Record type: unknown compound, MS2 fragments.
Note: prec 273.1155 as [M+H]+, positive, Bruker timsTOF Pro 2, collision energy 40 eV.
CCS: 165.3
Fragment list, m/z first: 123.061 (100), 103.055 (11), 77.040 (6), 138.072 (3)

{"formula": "C14H13FN4O", "smiles": "Cc1cc(CNc2ncnc3onc(C)c23)ccc1F"}
